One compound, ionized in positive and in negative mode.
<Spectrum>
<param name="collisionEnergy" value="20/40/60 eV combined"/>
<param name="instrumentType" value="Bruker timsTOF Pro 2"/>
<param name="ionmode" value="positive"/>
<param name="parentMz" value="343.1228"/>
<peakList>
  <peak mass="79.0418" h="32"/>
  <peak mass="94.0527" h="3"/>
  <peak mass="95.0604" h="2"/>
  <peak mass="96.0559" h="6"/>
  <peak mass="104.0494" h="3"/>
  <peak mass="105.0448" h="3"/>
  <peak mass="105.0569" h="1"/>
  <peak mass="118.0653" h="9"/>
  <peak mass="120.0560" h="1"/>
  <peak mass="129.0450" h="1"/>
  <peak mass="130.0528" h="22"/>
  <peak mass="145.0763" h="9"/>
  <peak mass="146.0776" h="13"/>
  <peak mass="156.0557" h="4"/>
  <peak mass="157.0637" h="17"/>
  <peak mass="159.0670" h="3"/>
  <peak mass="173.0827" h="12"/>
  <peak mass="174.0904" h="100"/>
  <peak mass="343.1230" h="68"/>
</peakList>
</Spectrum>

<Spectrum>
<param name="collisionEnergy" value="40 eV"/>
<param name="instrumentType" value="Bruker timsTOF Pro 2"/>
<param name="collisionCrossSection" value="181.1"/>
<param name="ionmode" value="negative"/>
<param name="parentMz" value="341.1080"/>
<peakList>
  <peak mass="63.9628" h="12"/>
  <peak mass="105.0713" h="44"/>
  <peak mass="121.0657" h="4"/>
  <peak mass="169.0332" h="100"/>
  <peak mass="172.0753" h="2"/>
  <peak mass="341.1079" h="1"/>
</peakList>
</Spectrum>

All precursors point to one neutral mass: 342.1155 from 343.1228 as [M+H]+; 342.1153 from 341.1080 as [M-H]-.
Which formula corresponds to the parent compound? C17H18N4O2S. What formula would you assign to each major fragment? from the [M+H]+ precursor, 173.0827 C9H9N4+; 156.0557 C9H6N3+; 96.0559 C4H6N3+; 79.0418 C5H5N+. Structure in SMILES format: Cc1ccc(C)c(S(=O)(=O)Nc2[nH]nc(-c3ccncc3)c2C)c1.
